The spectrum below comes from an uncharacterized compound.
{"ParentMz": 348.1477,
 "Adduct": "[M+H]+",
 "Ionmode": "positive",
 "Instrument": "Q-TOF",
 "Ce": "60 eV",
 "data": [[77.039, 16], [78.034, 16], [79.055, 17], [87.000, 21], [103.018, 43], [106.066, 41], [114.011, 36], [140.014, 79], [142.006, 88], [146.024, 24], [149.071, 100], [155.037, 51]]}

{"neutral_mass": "347.1401", "diagnostic_ions": "77.039 = phenyl", "formula": "C18H22ClN3O2", "name": "N-[4-(tert-butylcarbamoyl)phenyl]-4-chloro-N,1-dimethyl-1H-pyrrole-2-carboxamide", "smiles": "CN(C(=O)c1cc(Cl)cn1C)c1ccc(C(=O)NC(C)(C)C)cc1"}
